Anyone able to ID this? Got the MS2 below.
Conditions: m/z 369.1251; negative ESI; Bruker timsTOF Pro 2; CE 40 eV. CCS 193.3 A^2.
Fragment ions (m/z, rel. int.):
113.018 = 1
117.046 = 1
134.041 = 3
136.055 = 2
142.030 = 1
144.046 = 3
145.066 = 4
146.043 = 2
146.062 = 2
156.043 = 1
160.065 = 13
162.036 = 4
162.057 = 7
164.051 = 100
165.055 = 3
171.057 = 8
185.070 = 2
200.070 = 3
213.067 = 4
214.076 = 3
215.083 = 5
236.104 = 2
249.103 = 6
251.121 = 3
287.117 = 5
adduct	[M-H]-
formula	C20H19FN2O4
smiles	O=C(CCN1C(=O)CCc2cc(F)ccc21)NCc1ccc(C(=O)O)cc1
